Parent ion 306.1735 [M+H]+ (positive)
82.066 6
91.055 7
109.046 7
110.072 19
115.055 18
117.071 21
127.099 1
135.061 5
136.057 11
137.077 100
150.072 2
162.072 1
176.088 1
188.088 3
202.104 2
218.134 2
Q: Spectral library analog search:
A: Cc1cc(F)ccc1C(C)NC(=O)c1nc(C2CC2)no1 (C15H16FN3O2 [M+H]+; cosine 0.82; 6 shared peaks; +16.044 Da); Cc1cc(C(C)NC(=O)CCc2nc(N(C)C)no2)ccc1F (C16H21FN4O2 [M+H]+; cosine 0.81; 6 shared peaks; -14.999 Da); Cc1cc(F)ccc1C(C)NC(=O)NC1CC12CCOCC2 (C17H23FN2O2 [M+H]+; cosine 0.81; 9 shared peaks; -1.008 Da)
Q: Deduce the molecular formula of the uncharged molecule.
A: C15H20FN5O
Q: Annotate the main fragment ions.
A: 137.077 C9H10F+, 135.061 C9H8F+, 109.046 C7H6F+
Q: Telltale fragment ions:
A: 109.046 = fluorobenzyl
Q: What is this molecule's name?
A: (2-{1-[(1R)-1-(4-fluoro-2-methylphenyl)ethyl]-1H-1,2,3-triazol-4-yl}propan-2-yl)urea
Q: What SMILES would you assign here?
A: Cc1cc(F)ccc1C(C)n1cc(C(C)(C)NC(N)=O)nn1
Q: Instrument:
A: Bruker timsTOF Pro 2
Q: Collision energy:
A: 40 eV
Q: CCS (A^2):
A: 173.6
